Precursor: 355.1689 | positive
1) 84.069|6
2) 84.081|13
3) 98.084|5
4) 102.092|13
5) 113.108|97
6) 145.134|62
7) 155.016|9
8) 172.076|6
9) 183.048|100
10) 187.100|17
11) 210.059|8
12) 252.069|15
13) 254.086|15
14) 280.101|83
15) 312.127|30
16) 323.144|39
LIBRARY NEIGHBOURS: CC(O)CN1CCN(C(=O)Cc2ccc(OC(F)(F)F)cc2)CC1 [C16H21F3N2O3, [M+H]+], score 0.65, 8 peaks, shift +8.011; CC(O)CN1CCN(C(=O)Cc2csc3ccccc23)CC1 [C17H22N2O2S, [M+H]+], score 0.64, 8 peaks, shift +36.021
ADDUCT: [M+H]+
FORMULA: C17H26N2O4S
RDBE: 6
GROUPS: amide, sulfone, methoxy, tertiary amine, benzene ring, piperazine
SMILES: CCS(=O)(=O)c1cccc(CC(=O)N2CCN(CCOC)CC2)c1
NAME: 2-[3-(ethanesulfonyl)phenyl]-1-[4-(2-methoxyethyl)piperazin-1-yl]ethan-1-one
INSTRUMENT: Bruker timsTOF Pro 2
COLLISION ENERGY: 40 eV
CCS: 181.0
